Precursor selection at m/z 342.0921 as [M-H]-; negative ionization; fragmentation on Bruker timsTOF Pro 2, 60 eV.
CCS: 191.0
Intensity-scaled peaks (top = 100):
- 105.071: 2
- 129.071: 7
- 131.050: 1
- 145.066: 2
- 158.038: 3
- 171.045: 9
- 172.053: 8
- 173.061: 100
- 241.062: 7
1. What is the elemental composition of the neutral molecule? C17H17N3O3S
2. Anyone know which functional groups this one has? amide, benzene ring
3. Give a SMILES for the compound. CCCc1nnc(NC(=O)c2cc(=O)c3cc(C)c(C)cc3o2)s1
